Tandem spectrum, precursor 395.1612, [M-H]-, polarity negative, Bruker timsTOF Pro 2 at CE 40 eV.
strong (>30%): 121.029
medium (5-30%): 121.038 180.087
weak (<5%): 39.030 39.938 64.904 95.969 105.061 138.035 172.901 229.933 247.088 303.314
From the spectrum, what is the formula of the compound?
C22H24N2O5
Formula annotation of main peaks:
121.029 C7H5O2-
What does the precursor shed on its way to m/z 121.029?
C15H18N2O3
SMILES:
COc1ccc(C)cc1N1CC(C(=O)N2CCOc3cc(O)ccc3C2)CC1=O
